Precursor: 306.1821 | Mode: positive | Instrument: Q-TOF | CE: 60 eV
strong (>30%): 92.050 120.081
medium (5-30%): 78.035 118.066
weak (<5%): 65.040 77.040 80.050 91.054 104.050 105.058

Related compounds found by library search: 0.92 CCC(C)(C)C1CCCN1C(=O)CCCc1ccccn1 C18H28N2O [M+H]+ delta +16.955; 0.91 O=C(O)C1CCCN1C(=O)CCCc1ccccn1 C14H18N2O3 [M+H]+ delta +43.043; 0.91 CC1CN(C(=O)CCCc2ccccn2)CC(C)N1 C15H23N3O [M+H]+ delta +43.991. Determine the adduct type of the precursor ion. [M+H]+. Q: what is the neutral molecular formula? C16H23N3O3. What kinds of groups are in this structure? amide, methoxy, pyridine, piperazine. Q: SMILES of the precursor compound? COCC(=O)N1CCN(C(=O)C(C)(C)c2ccccn2)CC1. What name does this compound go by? 1-[4-(2-methoxyacetyl)piperazin-1-yl]-2-methyl-2-(pyridin-2-yl)propan-1-one.
